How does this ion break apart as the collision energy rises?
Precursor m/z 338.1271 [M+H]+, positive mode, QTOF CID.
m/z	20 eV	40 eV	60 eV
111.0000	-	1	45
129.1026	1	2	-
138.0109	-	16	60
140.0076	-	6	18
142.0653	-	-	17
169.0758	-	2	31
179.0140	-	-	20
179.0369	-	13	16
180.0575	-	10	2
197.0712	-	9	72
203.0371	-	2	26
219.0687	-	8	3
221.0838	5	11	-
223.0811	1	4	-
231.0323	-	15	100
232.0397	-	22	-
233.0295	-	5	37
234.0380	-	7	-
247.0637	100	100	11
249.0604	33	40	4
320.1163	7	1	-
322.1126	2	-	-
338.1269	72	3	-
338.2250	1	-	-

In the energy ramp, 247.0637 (C13H12ClN2O+) starts as the base peak and 231.0323 (C12H8ClN2O+) ends as it.
Fragments: 247.0637 C13H12ClN2O+, 231.0323 C12H8ClN2O+, 221.0838 C12H14ClN2+, 203.0371 C11H8ClN2+, 197.0712 C12H9N2O+, 179.0369 C9H8ClN2+, 169.0758 C11H9N2+, 111.0000 C6H4Cl+
Formula: C16H20ClN3O3
Smiles: CC(C)c1c(C(=O)NC(CO)CO)cnn1-c1ccccc1Cl
